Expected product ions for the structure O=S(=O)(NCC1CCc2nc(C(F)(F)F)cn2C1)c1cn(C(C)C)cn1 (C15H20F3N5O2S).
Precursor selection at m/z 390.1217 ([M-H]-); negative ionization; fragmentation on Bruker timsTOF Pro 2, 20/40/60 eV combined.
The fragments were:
109.0773 (6.6%) C6H9N2-; 146.0030 (6.7%) C3H4N3O2S-; 148.0259 (40.0%); 149.0521 (4.8%) C8H6FN2-; 173.0391 (5.3%) C6H9N2O2S-; 188.0505 (12.3%); 189.0648 (40.3%) C8H8F3N2-; 390.1226 (100.0%) C15H19F3N5O2S-
